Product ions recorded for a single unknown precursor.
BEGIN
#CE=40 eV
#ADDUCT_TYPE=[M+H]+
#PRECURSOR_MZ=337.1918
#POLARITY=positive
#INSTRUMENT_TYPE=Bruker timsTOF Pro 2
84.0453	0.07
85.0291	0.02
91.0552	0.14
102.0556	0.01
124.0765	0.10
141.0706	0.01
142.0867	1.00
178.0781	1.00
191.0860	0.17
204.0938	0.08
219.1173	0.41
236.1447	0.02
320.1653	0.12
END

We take [M+H]+, so the intact neutral weighs 337.1918 - 1.0073 = 336.1845 Da.
A 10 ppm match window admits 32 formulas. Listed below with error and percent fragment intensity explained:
C12H26FN6O2P +1.9 ppm, 63%
C21H24N2O2 +2.2 ppm, 89%
C11H22F2N8O2 +3.4 ppm, 55%
Record: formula C21H24N2O2; mass accuracy +2.2 ppm; RDBE 11; chosen by fragment support.
Peak-by-peak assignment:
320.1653 C21H22NO2+, loss of ammonia (H3N)
219.1173 C17H15+, loss of C4H10N2O2
191.0860 C15H11+, loss of C6H14N2O2
178.0781 C14H10+, loss of C7H15N2O2
142.0867 C7H12NO2+, loss of C14H13N
124.0765 C7H10NO+, loss of C14H15NO
91.0552 C7H7+, loss of C14H18N2O2; benzyl/tropylium
Likely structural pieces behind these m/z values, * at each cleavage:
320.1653 *CC(O)CC(=O)NCC1CC2c3ccccc3C1c1ccccc12
219.1173 *CC1CC2c3ccccc3C1c1ccccc12
191.0860 *CC1c2ccccc2C(*)c2ccccc21
178.0781 *C1c2ccccc2C(*)c2ccccc21
We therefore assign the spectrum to NCC(O)CC(=O)NCC1CC2c3ccccc3C1c1ccccc12, a compound of formula C21H24N2O2.
Why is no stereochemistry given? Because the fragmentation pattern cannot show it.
